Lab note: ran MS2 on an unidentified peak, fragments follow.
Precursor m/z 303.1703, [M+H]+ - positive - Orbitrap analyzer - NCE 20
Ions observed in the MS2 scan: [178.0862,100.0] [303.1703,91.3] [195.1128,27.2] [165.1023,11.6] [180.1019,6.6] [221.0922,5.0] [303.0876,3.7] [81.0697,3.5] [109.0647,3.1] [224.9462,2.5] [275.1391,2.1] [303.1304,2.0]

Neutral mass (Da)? 302.1630. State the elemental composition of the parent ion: C17H23N2O3+. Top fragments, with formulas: 195.1128 C10H15N2O2+; 178.0862 C10H12NO2+; 165.1023 C9H13N2O+. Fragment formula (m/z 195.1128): C10H15N2O2+. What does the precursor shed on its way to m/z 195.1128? C7H8O. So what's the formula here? C17H22N2O3. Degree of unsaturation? 8. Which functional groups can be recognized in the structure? amide; methoxy; benzene ring. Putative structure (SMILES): COc1ccc(C(C)=NNC(=O)C2CC23CCC3)c(OC)c1.
